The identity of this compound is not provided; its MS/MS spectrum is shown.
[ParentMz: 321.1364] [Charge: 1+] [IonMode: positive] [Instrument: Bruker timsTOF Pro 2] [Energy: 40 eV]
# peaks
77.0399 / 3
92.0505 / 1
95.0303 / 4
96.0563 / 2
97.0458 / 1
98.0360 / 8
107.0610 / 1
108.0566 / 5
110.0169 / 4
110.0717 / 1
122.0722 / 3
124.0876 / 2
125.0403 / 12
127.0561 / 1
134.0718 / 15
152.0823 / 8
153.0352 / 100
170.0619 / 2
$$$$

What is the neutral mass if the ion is [M+H]+? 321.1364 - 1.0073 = 320.1291 Da.
Mass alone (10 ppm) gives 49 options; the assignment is C15H17FN4O3, error +2.0 ppm, RDBE 9.
Product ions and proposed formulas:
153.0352 C8H6FO2+, loss of C7H12N4O
152.0823 C7H10N3O+, loss of C8H8FNO2
134.0718 C7H8N3+, loss of C8H10FNO3
125.0403 C7H6FO+, loss of C8H12N4O2
95.0303 C6H4F+, loss of C9H14N4O3
Cleavage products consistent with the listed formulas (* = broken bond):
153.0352 *C(=O)c1cccc(OC)c1F
152.0823 *CC1CCC(c2ncn[nH]2)O1
125.0403 *c1cccc(OC)c1F
95.0303 *c1cccc(*)c1F
We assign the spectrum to 2-fluoro-3-methoxy-N-{[(2R,5S)-5-(1H-1,2,4-triazol-5-yl)oxolan-2-yl]methyl}benzamide, formula C15H17FN4O3, SMILES COc1cccc(C(=O)NCC2CCC(c3ncn[nH]3)O2)c1F.
